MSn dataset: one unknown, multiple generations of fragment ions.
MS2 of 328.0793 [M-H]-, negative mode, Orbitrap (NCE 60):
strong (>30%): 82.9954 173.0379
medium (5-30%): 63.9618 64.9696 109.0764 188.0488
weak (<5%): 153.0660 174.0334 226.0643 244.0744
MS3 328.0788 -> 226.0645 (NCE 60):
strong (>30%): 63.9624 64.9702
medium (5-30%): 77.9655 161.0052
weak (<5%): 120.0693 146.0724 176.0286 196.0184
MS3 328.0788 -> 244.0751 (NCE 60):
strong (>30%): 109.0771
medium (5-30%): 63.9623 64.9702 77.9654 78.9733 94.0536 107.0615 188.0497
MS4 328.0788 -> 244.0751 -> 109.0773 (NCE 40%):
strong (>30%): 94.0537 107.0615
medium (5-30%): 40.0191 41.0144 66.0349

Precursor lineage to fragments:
C13H18N3O3S2- -(C4H6OS)-> C9H12N3O2S-
C13H18N3O3S2- -(C4H4S)-> C9H14N3O3S- -(C3H5NO3S)-> C6H9N2-
FORMULA: C13H19N3O3S2
SMILES: Cc1nn(C)c(C)c1S(=O)(=O)NCC(C)(O)c1cccs1
